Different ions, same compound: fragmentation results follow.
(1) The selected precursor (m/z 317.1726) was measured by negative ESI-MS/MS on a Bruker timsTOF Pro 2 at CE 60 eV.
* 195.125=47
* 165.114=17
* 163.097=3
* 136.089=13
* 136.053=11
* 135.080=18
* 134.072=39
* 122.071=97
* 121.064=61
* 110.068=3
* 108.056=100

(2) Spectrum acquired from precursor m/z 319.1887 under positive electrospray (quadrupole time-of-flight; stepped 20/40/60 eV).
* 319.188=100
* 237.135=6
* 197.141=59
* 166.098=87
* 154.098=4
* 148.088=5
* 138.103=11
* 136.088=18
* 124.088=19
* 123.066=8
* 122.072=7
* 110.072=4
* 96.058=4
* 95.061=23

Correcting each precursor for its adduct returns 318.1799 from 317.1726 as [M-H]-; 318.1814 from 319.1887 as [M+H]+.
formula: C15H22N6O2
fragments: from the [M-H]- precursor, 195.125 C9H15N4O-; 165.114 C8H13N4-; 134.072 C7H8N3-; 122.071 C6H8N3-; 108.056 C5H6N3-
smiles: Cc1n[nH]c(C2CCOC2CN(C)C(=O)Cn2nccc2C)n1
